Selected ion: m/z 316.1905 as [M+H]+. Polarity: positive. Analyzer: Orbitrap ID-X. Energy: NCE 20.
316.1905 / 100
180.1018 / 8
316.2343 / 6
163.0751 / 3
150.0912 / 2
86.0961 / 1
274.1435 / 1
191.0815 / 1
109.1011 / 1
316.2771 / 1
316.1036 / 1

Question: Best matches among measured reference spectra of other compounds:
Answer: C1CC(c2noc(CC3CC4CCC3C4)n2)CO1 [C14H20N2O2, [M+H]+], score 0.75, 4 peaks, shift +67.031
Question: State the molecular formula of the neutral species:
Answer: C19H25NO3
Question: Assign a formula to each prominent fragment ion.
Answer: 180.1018 C10H14NO2+; 163.0751 C10H11O2+
Question: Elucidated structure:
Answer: CCCc1cc2c(cc1NC(=O)CC1CC3CCC1C3)OCO2
Question: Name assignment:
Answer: 2-bicyclo[2.2.1]hept-2-yl-N-(6-propyl-1,3-benzodioxol-5-yl)acetamide
